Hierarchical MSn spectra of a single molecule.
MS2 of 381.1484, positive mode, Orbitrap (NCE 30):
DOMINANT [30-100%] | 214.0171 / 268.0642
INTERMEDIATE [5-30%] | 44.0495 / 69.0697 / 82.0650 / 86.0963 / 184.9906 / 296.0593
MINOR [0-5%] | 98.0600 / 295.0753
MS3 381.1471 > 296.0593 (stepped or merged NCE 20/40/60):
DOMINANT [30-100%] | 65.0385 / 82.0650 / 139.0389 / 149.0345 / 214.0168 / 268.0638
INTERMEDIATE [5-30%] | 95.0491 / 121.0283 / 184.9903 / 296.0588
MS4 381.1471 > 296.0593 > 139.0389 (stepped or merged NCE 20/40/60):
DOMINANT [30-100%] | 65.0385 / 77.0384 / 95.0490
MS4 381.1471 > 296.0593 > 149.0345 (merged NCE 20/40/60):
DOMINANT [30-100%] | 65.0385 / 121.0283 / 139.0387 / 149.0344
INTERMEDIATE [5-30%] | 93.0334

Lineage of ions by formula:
C18H25N2O5S+ -(C5H11N)-> C13H14NO5S+
adduct: [M+H]+
formula: C18H24N2O5S
smiles: C=CCC(C)NC(=O)C1CCN(S(=O)(=O)c2ccc(C(=O)O)cc2)CC1
